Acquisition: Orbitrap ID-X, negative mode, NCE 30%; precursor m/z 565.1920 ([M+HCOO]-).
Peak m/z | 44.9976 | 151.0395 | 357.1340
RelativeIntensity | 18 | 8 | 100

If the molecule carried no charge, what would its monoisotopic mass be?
520.1945
Formula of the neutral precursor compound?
C26H32O11
Interpreted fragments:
357.1340 C20H21O6-, 151.0395 C8H7O3-, 44.9976 CHO2-
Which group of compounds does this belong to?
Lignan glycosides
Structural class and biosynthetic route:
Shikimates and Phenylpropanoids > Lignans
Structure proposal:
COc1cc(C2OCC3C(c4ccc(OC5OC(CO)C(O)C(O)C5O)c(OC)c4)OCC23)ccc1O
What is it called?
Epipinoresinol-4'-O-|A-D-glucoside
Source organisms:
Cistanche tubulosa, Cistanche phelypaea, Balanophora japonica, Valeriana officinalis and 12 more
